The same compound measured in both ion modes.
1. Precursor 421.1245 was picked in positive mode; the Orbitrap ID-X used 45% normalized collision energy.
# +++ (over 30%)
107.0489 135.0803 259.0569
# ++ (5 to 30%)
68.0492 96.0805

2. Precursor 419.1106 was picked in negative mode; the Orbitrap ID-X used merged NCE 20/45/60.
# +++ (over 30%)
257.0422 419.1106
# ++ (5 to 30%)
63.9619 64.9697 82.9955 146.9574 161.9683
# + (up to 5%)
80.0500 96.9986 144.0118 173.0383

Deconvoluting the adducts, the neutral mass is 420.1172 from 421.1245 as [M+H]+; 420.1179 from 419.1106 as [M-H]-.
Elemental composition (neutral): C20H24N2O4S2
Main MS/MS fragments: from the [M-H]- precursor, 257.0422 C10H13N2O2S2-, 161.9683 C4H4NO2S2-, 146.9574 C4H3O2S2-, 82.9955 C4H3S-, 63.9619 O2S-
Write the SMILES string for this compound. CCOc1ccc(CC(=O)N2CC3CC2CC3NS(=O)(=O)c2cccs2)cc1
